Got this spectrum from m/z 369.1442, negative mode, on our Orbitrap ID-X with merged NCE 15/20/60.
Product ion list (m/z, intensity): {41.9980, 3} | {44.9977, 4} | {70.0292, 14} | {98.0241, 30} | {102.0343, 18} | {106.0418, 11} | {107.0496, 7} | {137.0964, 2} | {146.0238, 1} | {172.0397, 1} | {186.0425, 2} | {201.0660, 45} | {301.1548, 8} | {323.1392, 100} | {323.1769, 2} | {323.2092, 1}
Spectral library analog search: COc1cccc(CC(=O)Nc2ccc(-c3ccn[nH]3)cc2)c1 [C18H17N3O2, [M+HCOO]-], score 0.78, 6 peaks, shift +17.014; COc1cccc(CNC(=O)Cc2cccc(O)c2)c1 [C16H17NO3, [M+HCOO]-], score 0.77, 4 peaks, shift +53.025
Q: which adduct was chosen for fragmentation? [M+HCOO]-
Suggest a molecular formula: C19H20N2O3
Fragment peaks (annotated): 323.1392 C19H19N2O3-; 201.0660 C11H9N2O2-; 102.0343 C7H4N-; 98.0241 C4H4NO2-; 70.0292 C3H4NO-
What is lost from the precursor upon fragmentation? CH2O2 (formic acid from the adduct) to 323.1392
Do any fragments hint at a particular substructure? 41.9980 = cyanate
Anyone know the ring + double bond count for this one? 11
Annotated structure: COc1ccc(CC(C)(O)CNC(=O)c2cccc(C#N)c2)cc1
